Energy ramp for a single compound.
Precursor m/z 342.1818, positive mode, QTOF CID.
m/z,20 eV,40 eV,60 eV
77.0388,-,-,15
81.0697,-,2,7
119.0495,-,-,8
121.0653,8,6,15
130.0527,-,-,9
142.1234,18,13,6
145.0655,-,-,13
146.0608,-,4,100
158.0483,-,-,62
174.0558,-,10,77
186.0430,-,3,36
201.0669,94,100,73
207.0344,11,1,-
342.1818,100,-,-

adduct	[M+H]+
fragments	201.0669 C11H9N2O2+; 186.0430 C10H6N2O2+; 158.0483 C9H6N2O+; 142.1234 C8H16NO+; 121.0653 C8H9O+; 77.0388 C6H5+
formula	C19H23N3O3
smiles	COc1ccc(-c2n[nH]cc2C(=O)N2CCOC3CCCCC32)cc1
name	4-[3-(4-methoxyphenyl)-1H-pyrazole-4-carbonyl]-octahydro-2H-1,4-benzoxazine
